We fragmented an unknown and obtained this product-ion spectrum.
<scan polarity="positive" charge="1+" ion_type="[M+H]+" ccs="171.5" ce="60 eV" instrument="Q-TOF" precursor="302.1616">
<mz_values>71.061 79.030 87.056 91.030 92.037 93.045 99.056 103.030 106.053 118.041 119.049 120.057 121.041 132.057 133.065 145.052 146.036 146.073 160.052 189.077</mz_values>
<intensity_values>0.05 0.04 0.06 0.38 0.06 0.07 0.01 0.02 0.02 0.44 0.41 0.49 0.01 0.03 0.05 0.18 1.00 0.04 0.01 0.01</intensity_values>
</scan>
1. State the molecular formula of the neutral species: C15H19N5O2
2. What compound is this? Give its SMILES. CC(C)CC1C(=O)NCCN1C(=O)c1cnc2cccnn12
